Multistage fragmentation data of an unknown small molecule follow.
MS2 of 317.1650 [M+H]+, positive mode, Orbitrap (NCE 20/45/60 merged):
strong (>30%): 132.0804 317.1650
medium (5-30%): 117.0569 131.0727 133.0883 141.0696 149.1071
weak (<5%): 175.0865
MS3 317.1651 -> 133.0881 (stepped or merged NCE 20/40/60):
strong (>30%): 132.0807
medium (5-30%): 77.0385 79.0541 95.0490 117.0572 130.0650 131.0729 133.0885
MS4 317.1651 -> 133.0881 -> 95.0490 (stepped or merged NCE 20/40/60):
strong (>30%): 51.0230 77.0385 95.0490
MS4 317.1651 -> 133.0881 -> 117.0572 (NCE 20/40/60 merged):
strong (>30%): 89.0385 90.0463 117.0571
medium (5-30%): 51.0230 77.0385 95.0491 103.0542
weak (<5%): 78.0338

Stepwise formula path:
C21H21N2O+ -(C12H10NO)-> C9H11N+ -(CH4)-> C8H7N+
What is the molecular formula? C21H20N2O
Structure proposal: O=C(Cc1cccc2ccccc12)NCc1ccc(C2CC2)nc1
